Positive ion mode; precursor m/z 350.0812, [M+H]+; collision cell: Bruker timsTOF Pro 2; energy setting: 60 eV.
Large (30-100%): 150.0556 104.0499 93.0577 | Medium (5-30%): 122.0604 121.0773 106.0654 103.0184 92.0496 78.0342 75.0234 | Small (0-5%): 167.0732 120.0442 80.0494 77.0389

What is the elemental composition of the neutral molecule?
C15H15N3O5S
SMILES:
NC(=O)c1ccc(S(=O)(=O)NC(Cc2ccncc2)C(=O)O)cc1
